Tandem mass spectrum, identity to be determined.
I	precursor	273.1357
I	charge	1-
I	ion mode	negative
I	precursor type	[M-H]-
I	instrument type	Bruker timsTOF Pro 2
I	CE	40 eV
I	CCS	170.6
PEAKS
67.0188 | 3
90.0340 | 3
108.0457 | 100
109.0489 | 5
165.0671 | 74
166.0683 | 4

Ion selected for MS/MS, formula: C14H17N4O2-
Fragment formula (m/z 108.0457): C6H6NO-
Which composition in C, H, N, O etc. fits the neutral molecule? C14H18N4O2
Number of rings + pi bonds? 8
SMILES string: CCOc1nc(C)ccc1C(=O)N(C)Cc1c[nH]cn1
Name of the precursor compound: 2-ethoxy-N-[(1H-imidazol-4-yl)methyl]-N,6-dimethylpyridine-3-carboxamide
